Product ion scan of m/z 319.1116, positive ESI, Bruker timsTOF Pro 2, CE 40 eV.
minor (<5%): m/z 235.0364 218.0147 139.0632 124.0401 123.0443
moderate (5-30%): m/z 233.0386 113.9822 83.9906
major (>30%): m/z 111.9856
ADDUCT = [M+H]+
NEUTRAL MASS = 318.1038
CANDIDATE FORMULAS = C16H18N2O3S (+1.6 ppm), C14H20F2N2S2 (+2.3 ppm), C9H12F6N6 (+4.9 ppm), C15H21Cl2FN2 (-7.1 ppm); 64 CHNOPSFCl formulas within 10 ppm
FORMULA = C16H18N2O3S
FRAGMENTS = 233.0386 C11H9N2O2S+, 218.0147 C10H6N2O2S+, 111.9856 C4H2NOS+, 83.9906 C3H2NS+
SMILES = COc1ccc(NC(=O)c2cscn2)cc1OC1CCCC1
